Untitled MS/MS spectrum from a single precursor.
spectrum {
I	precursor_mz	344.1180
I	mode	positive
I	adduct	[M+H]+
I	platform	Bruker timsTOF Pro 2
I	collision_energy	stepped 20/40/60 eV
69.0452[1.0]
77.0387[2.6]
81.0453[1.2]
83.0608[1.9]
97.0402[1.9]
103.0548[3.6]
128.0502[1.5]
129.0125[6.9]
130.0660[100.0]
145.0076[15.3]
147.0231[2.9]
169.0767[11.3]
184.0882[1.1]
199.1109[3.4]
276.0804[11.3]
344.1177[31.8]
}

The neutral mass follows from [M+H]+ as 344.1180 - 1.0073 = 343.1107 Da.
Even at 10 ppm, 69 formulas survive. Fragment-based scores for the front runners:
C16H17N5O2S +1.2 ppm, 100%
C13H18FN5O3S -2.1 ppm, 98%
C13H15F2N5O4 +4.4 ppm, 98%
C10H19F2N5O4S -5.4 ppm, 100%
Fragment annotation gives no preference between C16H17N5O2S and C10H19F2N5O4S; C16H17N5O2S is the formula (+1.2 ppm, RDBE 11).
Fragment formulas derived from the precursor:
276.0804 C13H14N3O2S+, loss of C3H4N2
169.0767 C11H9N2+, loss of C5H9N3O2S
145.0076 C4H5N2O2S+, loss of C12H13N3
130.0660 C9H8N+, loss of C7H10N4O2S
129.0125 C4H5N2OS+, loss of C12H13N3O
Fragment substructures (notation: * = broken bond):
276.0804 *C1Cc2ccccc2N(S(=O)(=O)c2cnn(C)c2)C1
169.0767 *c1ccccc1CC(*)n1ccnc1
145.0076 *S(=O)(=O)c1cnn(C)c1
130.0660 *C1Cc2ccccc2N(*)C1
With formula C16H17N5O2S, the structure that explains the spectrum is Cn1cc(S(=O)(=O)N2CC(n3ccnc3)Cc3ccccc32)cn1.
